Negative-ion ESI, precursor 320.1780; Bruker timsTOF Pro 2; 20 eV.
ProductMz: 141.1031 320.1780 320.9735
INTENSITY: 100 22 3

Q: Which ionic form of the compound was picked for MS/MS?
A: [M-H-H2O]-
Q: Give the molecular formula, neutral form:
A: C20H25N3O2
Q: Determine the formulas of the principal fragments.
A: 141.1031 C7H13N2O-
Q: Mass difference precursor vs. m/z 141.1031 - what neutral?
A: C13H9N
Q: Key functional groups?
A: amide; methoxy; tertiary amine; benzene ring; pyridine; piperidine
Q: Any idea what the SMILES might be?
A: COC(C(=O)NC1CCN(Cc2cccnc2)CC1)c1ccccc1
